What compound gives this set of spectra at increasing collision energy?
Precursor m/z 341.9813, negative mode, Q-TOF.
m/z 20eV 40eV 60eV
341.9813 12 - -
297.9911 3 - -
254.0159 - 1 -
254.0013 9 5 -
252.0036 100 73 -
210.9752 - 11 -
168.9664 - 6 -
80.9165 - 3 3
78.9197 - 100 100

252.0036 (C11H11BrNO-) rules the low-energy spectrum, and 78.9197 (Br-) rules the high-energy one.
adduct: [M-H]-
formula: C13H14BrNO3S
smiles: Cc1c(Br)cccc1C(=O)NC1(C(=O)O)CCSC1
